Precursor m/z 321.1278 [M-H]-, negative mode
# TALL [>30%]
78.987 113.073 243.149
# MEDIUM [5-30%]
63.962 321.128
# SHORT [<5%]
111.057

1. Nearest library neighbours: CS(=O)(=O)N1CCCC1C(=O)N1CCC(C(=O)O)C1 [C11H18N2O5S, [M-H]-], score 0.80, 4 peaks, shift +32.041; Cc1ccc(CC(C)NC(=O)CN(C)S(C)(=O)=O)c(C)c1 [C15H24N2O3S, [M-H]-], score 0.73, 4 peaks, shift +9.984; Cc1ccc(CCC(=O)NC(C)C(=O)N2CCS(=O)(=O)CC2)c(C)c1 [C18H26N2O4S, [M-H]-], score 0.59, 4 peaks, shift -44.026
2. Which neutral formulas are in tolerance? C16H22N2O3S (-0.1 ppm), C14H24F2N2S2 (+0.6 ppm), C11H23ClN6OS (+2.5 ppm), C16H20ClFN4 (-3.0 ppm), C11H17F3N6O2 (-4.4 ppm); 45 CHNOPSFCl formulas within 10 ppm
3. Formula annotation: C16H22N2O3S
4. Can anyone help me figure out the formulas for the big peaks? 243.149 C15H19N2O-, 113.073 C5H9N2O-, 78.987 CH3O2S-, 63.962 O2S-
5. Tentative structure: CS(=O)(=O)N1CCCC1C(=O)NC1CCCc2ccccc21
6. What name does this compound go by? 1-methanesulfonyl-N-(1,2,3,4-tetrahydronaphthalen-1-yl)pyrrolidine-2-carboxamide
7. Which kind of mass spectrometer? Bruker timsTOF Pro 2
8. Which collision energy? stepped 20/40/60 eV
9. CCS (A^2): 174.6
